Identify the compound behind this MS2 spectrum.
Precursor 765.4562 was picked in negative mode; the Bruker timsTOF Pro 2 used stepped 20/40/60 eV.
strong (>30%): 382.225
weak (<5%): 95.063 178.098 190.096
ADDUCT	[2M-H]-
FORMULA	C21H29N5O2
SMILES	c1cc(CCN(C)C)ccc1C(=O)N1CCC(NC(=O)c2cc(CC)n[nH]2)C1
